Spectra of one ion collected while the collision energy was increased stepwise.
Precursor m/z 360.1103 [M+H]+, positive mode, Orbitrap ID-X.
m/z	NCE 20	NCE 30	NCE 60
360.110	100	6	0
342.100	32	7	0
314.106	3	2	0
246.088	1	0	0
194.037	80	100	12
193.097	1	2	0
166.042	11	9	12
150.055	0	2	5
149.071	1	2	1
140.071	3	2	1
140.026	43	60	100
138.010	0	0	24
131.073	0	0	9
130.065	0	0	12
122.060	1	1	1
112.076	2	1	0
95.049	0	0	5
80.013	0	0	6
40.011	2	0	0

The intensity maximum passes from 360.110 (C18H19ClN3O3+) at low energy to 140.026 (C7H7ClN+) at high energy.
FRAGMENTS	342.100 C18H17ClN3O2+, 194.037 C10H9ClNO+, 166.042 C9H9ClN+, 140.026 C7H7ClN+, 138.010 C7H5ClN+, 130.065 C9H8N+
FORMULA	C18H18ClN3O3
SMILES	O=C(NC1CCN(c2ccccc2Cl)C1=O)c1onc2c1CCCC2
